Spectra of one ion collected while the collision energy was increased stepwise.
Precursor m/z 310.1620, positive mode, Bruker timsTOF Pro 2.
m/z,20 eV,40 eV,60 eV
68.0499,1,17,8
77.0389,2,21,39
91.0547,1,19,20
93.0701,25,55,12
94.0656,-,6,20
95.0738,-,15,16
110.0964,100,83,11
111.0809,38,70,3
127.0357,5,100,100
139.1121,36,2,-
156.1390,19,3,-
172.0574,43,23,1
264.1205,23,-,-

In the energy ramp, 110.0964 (C7H12N+) starts as the base peak and 127.0357 (C7H5F2+) ends as it.
Which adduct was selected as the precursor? [M+H-H2O]+
Proposed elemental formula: C17H23F2NO3
Resolved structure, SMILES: OC1(CNC(=O)Cc2c(F)cccc2F)CC(OCC)C1(C)C
Library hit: 2-(2,6-difluorophenyl)-N-[(3-ethoxy-1-hydroxy-2,2-dimethylcyclobutyl)methyl]acetamide
